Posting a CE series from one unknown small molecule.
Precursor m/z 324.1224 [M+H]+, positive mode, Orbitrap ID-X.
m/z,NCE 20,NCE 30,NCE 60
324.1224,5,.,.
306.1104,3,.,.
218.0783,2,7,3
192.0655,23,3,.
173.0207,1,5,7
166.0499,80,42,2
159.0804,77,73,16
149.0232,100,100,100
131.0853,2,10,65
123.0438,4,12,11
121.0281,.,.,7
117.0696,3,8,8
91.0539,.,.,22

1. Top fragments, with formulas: 192.0655 C10H10NO3+; 166.0499 C8H8NO3+; 159.0804 C11H11O+; 149.0232 C8H5O3+; 131.0853 C10H11+; 123.0438 C7H7O2+; 91.0539 C7H7+
2. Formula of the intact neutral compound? C19H17NO4
3. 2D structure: CC(Cc1cc2ccccc2o1)NC(=O)c1ccc2c(c1)OCO2
